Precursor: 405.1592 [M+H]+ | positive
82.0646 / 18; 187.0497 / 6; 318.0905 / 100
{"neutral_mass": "404.1518", "formula": "C19H24N4O4S", "fragments": "318.0905 C15H16N3O3S+; 82.0646 C5H8N+", "neutral_losses": "C4H9NO (morpholine) to 318.0905", "smiles": "O=c1ccc(-c2ccccc2)nn1C1CCN(S(=O)(=O)N2CCOCC2)CC1", "instrument": "Orbitrap ID-X", "collision_energy": "NCE 30%"}
